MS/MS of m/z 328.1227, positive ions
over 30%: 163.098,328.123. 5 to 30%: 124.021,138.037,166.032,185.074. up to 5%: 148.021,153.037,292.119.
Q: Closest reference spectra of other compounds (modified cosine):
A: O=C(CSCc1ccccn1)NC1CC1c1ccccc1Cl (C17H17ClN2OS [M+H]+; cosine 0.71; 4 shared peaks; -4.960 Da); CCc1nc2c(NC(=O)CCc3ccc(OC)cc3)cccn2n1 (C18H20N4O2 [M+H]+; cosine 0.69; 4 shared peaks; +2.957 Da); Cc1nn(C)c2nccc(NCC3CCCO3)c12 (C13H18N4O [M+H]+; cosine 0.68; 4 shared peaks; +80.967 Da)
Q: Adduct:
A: [M+H]+
Q: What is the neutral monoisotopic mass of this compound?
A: 327.1154
Q: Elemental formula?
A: C16H17N5OS
Q: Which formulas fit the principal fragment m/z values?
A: 166.032 C8H8NOS+; 163.098 C8H11N4+; 148.021 C8H6NS+; 138.037 C7H8NS+
Q: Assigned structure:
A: CC(C)c1nnc2ccc(SCC(=O)Nc3ccccc3)nn12
Q: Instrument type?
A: Orbitrap ID-X
Q: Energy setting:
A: NCE 20%
